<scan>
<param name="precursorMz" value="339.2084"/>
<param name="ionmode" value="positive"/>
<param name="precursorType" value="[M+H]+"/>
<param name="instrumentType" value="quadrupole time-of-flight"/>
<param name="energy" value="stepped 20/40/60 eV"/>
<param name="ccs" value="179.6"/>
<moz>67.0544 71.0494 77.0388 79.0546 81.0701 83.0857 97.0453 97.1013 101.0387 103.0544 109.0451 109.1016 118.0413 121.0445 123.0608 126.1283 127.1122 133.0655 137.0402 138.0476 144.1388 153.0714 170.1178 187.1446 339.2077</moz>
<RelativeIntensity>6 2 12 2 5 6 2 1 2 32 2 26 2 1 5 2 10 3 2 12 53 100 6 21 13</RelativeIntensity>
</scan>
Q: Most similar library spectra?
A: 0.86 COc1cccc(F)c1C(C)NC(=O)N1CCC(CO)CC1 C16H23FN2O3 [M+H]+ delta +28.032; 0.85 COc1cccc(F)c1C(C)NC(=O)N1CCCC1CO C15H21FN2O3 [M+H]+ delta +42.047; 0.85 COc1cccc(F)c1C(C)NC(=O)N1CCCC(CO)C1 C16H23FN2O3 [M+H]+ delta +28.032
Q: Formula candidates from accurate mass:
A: C18H27FN2O3 (+1.6 ppm), C11H24F2N8O2 (+6.2 ppm), C16H35O3PS (-9.8 ppm); 29 CHNOPSFCl formulas within 10 ppm
Q: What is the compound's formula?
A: C18H27FN2O3
Q: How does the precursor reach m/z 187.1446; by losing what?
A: C9H9FO
Q: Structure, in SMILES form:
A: COc1cccc(F)c1C(C)NC(=O)NCC1CCOC1C(C)C
Q: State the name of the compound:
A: 1-[1-(2-fluoro-6-methoxyphenyl)ethyl]-3-{[2-(propan-2-yl)oxolan-3-yl]methyl}urea
